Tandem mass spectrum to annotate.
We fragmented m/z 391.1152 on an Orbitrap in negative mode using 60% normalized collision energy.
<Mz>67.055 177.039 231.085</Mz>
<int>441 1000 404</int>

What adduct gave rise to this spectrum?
[M+Cl]-
Formula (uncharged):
C16H19F3N4O2
Identify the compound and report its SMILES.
CC1CCN1c1nc(N2CC3C(CC(=O)O)C3C2)cc(C(F)(F)F)n1
What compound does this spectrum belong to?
Ketohexokinase inhibitor 1
